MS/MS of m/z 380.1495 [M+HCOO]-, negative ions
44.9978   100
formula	C16H22ClN5O
precursor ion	C17H23ClN5O3-
smiles	Cc1ccc(CNC(=O)NCC(C)(C)C)c(-n2cc(Cl)cn2)n1
instrument	Orbitrap ID-X
collision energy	20% (normalized)
